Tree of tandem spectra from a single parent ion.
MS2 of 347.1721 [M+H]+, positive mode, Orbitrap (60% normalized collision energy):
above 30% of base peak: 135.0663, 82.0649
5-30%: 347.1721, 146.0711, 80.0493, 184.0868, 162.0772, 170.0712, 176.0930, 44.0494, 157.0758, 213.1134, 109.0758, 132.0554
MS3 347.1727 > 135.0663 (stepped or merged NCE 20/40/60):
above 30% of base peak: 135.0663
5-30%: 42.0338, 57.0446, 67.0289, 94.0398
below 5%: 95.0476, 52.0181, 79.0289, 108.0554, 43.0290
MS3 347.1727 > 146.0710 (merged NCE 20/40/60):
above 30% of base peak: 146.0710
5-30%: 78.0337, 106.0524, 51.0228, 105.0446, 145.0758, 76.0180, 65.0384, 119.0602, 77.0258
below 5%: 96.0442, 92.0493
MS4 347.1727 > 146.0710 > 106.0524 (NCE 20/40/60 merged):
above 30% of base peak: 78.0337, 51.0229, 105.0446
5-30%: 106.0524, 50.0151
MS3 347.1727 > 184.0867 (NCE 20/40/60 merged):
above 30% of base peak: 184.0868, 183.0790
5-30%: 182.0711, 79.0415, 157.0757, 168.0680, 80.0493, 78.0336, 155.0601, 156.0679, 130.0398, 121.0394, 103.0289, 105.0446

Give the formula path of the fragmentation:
C18H19N8+ -(C12H12N4)-> C6H7N4+
C18H19N8+ -(C10H11N5)-> C8H8N3+ -(C2H2N)-> C6H6N2+
C18H19N8+ -(C7H9N5)-> C11H10N3+
Question: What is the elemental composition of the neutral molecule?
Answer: C18H18N8
Question: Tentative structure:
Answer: Cc1nnc2ccc(N3CC4CN(c5cccnc5C#N)CC4C3)nn12
